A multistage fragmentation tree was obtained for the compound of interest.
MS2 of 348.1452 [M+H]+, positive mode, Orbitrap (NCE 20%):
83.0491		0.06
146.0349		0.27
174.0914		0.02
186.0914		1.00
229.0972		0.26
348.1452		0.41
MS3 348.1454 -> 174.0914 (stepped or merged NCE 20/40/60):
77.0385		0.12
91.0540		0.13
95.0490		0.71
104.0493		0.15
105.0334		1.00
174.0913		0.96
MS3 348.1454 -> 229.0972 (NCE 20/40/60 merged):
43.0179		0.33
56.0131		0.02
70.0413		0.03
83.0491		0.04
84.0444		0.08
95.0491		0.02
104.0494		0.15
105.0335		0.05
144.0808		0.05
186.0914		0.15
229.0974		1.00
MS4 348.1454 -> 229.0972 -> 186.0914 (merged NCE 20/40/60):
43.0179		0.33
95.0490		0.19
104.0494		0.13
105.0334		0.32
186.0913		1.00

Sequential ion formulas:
C19H18N5O2+ -(C8H6N4O)-> C11H12NO+
C19H18N5O2+ -(C6H5N3)-> C13H13N2O2+ -(CHNO)-> C12H12NO+
formula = C19H17N5O2
smiles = Cc1oc(-c2ccccc2)nc1CCNC(=O)c1cnn2ccncc12
